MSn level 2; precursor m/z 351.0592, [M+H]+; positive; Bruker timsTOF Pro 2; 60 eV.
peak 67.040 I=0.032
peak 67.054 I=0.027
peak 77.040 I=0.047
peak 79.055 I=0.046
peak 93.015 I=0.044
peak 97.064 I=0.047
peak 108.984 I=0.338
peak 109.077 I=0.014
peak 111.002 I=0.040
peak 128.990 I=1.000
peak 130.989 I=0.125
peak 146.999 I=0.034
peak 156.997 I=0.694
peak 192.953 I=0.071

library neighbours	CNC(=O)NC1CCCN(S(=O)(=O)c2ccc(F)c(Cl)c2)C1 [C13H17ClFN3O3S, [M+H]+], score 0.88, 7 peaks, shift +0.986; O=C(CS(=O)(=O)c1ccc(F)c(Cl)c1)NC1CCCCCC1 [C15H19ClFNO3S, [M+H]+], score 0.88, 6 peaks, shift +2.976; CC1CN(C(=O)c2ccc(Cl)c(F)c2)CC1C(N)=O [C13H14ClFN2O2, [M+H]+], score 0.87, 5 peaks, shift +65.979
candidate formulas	C11H19Cl2F2N2O2P (-2.9 ppm), C13H16ClFN2O4S (+4.5 ppm), C17H16FO3PS (-6.4 ppm); 137 CHNOPSFCl formulas within 10 ppm
formula	C13H16ClFN2O4S
precursor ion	C13H17ClFN2O4S+
fragments	192.953 C6H3ClFO2S+; 128.990 C6H3ClF+; 108.984 C6H2Cl+
smiles	NC(=O)C1(CNS(=O)(=O)c2ccc(F)c(Cl)c2)CCOCC1
